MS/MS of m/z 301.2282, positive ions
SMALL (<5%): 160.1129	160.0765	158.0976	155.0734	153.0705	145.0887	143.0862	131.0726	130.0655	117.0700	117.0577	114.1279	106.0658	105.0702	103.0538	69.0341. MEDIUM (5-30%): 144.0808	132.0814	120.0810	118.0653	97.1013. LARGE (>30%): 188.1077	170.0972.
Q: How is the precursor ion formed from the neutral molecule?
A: [M+H]+
Q: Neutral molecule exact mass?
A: 300.2202
Q: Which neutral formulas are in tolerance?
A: C19H28N2O (+2.5 ppm), C17H33O2P (-3.0 ppm), C9H26F2N8O (+3.9 ppm); 8 CHNOPSFCl formulas within 10 ppm
Q: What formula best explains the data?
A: C19H28N2O
Q: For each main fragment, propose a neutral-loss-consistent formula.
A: 188.1077 C12H14NO+, 170.0972 C12H12N+, 132.0814 C9H10N+
Q: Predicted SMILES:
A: CC(NCC1CCCCC1)c1cccc(N2CCCC2=O)c1
Q: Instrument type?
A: Bruker timsTOF Pro 2
Q: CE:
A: 40 eV
Q: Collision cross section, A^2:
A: 179.9
